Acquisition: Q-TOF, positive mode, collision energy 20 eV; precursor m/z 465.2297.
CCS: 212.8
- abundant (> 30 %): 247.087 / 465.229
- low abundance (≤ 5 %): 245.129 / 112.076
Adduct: [M+H]+
Formula: C29H28N4O2
Fragments: 247.087 C16H11N2O+
Smiles: O=C(c1cn(-c2ccccc2)nc1-c1ccccc1)N1CCC(C(=O)NCc2ccccc2)CC1
